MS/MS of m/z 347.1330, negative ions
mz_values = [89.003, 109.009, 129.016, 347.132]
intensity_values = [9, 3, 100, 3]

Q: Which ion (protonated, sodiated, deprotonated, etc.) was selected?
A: [M-H]-
Q: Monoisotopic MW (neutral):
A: 348.1398
Q: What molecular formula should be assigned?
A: C17H18F2N4O2
Q: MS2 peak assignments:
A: 129.016 C6H3F2O-; 89.003 C6HO-
Q: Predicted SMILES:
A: Cc1cc(N2CCC(NC(=O)c3c(O)cc(F)cc3F)CC2)ncn1
Q: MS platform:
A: Bruker timsTOF Pro 2
Q: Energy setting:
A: 40 eV
Q: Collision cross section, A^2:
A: 185.1
